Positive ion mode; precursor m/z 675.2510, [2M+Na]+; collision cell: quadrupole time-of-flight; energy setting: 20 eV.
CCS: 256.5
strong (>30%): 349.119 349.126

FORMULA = C15H22N2O4S
